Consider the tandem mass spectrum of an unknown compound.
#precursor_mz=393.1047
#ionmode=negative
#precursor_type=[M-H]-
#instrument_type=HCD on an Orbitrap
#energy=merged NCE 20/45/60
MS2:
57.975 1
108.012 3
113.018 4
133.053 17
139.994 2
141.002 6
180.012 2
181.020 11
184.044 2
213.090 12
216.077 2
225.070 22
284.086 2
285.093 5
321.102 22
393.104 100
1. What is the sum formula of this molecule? C17H22N4O3S2
2. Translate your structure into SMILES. Cc1cnc(NC(=O)c2cc(S(=O)(=O)N(C)C)ccc2N2CCCC2)s1
